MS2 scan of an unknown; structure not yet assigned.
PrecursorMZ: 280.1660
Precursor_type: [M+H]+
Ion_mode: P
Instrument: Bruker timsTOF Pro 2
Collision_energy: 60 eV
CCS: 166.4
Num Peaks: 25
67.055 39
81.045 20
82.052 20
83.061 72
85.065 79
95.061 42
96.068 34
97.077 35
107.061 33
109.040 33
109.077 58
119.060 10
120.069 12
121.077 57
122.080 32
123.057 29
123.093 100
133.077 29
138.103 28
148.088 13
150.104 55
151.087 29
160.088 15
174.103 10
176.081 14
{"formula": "C14H21N3O3", "name": "N-[(2S,3S)-2-(1-methyl-1H-imidazol-2-yl)oxolan-3-yl]oxane-2-carboxamide", "smiles": "Cn1ccnc1C1OCCC1NC(=O)C1CCCCO1"}
